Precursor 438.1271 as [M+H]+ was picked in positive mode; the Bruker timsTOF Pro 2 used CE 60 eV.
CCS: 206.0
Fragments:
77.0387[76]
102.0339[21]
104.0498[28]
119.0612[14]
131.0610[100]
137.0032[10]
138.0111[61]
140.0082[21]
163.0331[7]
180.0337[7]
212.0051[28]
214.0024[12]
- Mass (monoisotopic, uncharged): 437.1189
- What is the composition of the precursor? C21H21ClN7S+
- Major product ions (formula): 212.0051 C8H7ClN3S+; 163.0331 C8H7N2S+; 119.0612 C7H7N2+; 77.0387 C6H5+
- Looking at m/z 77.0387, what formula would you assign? C6H5+
- Loss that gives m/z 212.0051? C13H14N4
- Anything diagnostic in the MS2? 77.0387 = phenyl
- Which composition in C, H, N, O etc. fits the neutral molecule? C21H20ClN7S
- Index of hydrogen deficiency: 15
- Annotated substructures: thioether, benzene ring, aryl chloride
- Assigned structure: c1cccc(-c2nnc(SCc3nnnn3-c3ccccc3)n2C2CCCC2)c1Cl
